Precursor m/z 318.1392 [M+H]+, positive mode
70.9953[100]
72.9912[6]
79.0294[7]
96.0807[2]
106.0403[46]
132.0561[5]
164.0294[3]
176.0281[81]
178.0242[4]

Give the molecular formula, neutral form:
C15H19N5OS
Q: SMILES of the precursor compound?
c1(-c2nc(CN(CC(N)=O)C3CCCC3)cs2)ncccn1
Instrument:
Bruker timsTOF Pro 2
CE:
60 eV
Collision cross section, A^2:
172.4
